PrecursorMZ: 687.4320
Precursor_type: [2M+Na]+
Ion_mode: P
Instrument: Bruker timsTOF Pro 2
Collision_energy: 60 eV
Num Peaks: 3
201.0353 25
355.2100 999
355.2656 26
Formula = C18H28N4O2
Smiles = Cc1nn(C)c(C)c1C1OCCC1NC(=O)NC(C1CC1)C1CC1
